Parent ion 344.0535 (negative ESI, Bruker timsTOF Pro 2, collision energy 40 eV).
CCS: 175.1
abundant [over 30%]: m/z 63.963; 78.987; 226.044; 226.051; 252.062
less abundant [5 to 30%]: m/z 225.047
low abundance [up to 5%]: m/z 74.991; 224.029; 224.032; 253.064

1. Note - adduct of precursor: [M-H]-
2. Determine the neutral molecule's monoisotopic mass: 345.0606
3. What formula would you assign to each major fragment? 252.062 C14H10N3S-; 226.044 C12H8N3S-; 78.987 CH3O2S-; 63.963 O2S-
4. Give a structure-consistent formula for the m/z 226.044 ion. C12H8N3S-
5. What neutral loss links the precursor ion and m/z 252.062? C2H4O2S
6. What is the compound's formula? C16H15N3O2S2
7. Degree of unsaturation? 11
8. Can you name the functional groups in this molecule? sulfone; benzene ring; thiophene; pyrimidine
9. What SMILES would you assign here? O=S1(=O)CCC(Nc2ncnc3scc(-c4ccccc4)c23)C1
